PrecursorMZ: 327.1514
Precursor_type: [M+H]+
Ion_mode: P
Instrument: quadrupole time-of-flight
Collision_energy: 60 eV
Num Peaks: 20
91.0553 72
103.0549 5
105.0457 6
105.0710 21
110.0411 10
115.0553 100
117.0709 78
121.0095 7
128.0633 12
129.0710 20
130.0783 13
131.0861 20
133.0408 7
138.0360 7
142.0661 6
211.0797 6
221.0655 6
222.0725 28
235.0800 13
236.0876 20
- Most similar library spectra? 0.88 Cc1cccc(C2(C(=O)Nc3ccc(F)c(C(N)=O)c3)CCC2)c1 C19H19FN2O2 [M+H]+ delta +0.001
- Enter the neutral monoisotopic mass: 326.1431
- Which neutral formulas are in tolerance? C12H19FN8S (+1.2 ppm), C17H24FO3P (-1.8 ppm), C19H19FN2O2 (+3.3 ppm), C14H20ClFN6 (+5.9 ppm); 44 CHNOPSFCl formulas within 10 ppm
- Anyone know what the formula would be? C19H19FN2O2
- Can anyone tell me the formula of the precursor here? C19H20FN2O2+
- Moieties: amide; benzene ring; aryl fluoride
- Any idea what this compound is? 2-fluoro-5-[1-(2-methylphenyl)cyclobutaneamido]benzamide
- Report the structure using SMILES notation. Cc1ccccc1C1(C(=O)Nc2ccc(F)c(C(N)=O)c2)CCC1
